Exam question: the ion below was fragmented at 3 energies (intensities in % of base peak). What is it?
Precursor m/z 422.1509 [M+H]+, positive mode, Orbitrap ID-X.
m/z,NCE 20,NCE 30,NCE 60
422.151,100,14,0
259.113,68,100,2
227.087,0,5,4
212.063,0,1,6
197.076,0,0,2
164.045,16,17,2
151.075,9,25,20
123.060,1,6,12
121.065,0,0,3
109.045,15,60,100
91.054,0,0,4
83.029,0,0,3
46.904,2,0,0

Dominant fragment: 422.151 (C23H21FN3O4+) at low energy, 109.045 (C7H6F+) at high energy.
- Major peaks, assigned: 164.045 C7H6N3O2+; 151.075 C9H11O2+; 109.045 C7H6F+
- MolecularFormula: C23H20FN3O4
- Structure, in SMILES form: COc1cc(Cn2c(=O)n(Cc3ccc(F)cc3)c(=O)c3ncccc32)cc(OC)c1
